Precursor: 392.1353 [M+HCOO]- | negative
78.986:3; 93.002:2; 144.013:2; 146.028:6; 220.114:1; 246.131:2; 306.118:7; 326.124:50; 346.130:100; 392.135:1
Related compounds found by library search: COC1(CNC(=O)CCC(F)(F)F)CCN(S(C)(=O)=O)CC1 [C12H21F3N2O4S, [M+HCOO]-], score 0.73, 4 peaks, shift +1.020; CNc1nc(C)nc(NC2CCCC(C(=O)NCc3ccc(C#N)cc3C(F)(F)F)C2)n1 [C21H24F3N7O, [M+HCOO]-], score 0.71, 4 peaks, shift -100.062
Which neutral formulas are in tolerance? C14H18ClN9 (-0.8 ppm), C16H23F2NO3S (+1.2 ppm), C15H22FNO7 (-2.7 ppm), C10H19FN9O2P (-3.6 ppm), C22H21NOS (+7.8 ppm); 65 CHNOPSFCl formulas within 10 ppm
MolecularFormula: C16H23F2NO3S
Which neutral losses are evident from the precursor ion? CH2O2 (formic acid from the adduct) to 346.130
Contained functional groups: amide; sulfone; benzene ring; aryl fluoride
SMILES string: CC(C)(C)C(NC(=O)CCCS(C)(=O)=O)c1ccc(F)cc1F
Which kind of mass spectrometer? Bruker timsTOF Pro 2
Collision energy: 20 eV
Collision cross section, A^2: 187.3
